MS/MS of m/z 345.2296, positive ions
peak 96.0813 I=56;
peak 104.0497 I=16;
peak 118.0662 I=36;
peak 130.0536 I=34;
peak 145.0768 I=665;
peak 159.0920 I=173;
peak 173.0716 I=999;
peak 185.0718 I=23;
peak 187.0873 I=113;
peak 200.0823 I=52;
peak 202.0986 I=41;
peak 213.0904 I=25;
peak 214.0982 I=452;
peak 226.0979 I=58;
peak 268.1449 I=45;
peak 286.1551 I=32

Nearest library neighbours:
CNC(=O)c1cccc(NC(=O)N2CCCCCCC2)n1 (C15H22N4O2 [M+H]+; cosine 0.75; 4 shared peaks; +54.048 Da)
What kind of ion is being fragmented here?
[M+H]+
Formulas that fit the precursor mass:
C16H29FN4O3 (-0.1 ppm), C12H28N10S (+1.2 ppm), C11H30ClFN8O (+2.4 ppm), C19H28N4O2 (+3.2 ppm), C16H32N4O2S (-6.6 ppm); 21 CHNOPSFCl formulas within 10 ppm
Q: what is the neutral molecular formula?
C19H28N4O2
Give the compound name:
3-(dimethylamino)-5-[4-(hydroxymethyl)-4-[(propan-2-yl)amino]piperidine-1-carbonyl]benzonitrile
Assigned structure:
N(C)(C)c1cc(C#N)cc(C(=O)N2CCC(CO)(NC(C)C)CC2)c1
MS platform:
Bruker timsTOF Pro 2
Which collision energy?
40 eV
CCS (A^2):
188.6
